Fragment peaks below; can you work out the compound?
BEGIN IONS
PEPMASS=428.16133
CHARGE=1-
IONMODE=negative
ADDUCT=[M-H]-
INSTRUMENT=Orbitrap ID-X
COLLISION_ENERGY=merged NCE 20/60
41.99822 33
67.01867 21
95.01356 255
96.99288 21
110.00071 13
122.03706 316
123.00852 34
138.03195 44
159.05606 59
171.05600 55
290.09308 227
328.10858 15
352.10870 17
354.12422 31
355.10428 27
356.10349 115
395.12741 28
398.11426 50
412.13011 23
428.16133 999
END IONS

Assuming [M-H]-, subtracting the adduct gives 428.16133 + 1.0073 = 429.1686 Da for the neutral.
At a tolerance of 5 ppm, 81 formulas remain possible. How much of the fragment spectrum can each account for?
C15H21F2N9O4 +0.3 ppm, 98%
C25H23N3O4 -0.6 ppm, 98%
C16H25FN7O4P -0.8 ppm, 98%
Rather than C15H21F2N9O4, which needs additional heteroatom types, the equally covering C25H23N3O4 is selected (-0.6 ppm, RDBE 16).
Can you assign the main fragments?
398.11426 C23H16N3O4-, loss of C2H6
354.12422 C22H16N3O2-, loss of C3H6O2
290.09308 C17H12N3O2-, loss of C8H10O2
159.05606 C9H7N2O-, loss of C16H15NO3
41.99822 CNO-, loss of C24H22N2O3; cyanate
The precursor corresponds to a C25H23N3O4 species with structure COc1cc(OC)cc(C(=O)Nc2ccc(-n3c(C)nc4ccccc4c3=O)cc2C)c1.
